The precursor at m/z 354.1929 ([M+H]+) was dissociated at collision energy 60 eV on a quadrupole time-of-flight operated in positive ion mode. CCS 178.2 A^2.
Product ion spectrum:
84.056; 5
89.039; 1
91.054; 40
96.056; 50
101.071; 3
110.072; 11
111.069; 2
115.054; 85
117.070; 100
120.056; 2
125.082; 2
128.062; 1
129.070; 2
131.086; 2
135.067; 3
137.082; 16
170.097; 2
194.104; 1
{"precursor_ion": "C19H24N5O2+", "fragments": "137.082 C6H9N4+; 117.070 C9H9+; 115.054 C9H7+; 110.072 C5H8N3+; 101.071 C4H9N2O+; 96.056 C4H6N3+; 91.054 C7H7+; 84.056 C3H6N3+", "formula": "C19H23N5O2", "groups": "amide, benzene ring", "name": "N,3-dimethyl-7-(5-phenylpent-4-enoyl)-5H,6H,7H,8H-[1,2,4]triazolo[4,3-a]pyrazine-6-carboxamide", "smiles": "CNC(=O)C1Cn2c(C)nnc2CN1C(=O)CCC=Cc1ccccc1"}
